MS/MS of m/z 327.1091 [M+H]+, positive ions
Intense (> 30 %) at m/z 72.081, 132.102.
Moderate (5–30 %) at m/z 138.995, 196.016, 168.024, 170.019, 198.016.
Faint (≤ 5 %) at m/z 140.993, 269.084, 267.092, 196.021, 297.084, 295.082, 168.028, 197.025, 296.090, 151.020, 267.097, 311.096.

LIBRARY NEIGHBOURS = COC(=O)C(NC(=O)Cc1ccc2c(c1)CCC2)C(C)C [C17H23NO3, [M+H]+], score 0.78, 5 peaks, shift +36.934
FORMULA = C15H19ClN2O4
SMILES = CCC(C)(NC(=O)CNC(=O)c1cccc(Cl)c1)C(=O)OC
NAME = methyl 2-{2-[(3-chlorophenyl)formamido]acetamido}-2-methylbutanoate
INSTRUMENT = Bruker timsTOF Pro 2
COLLISION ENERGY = 20 eV
CCS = 179.9
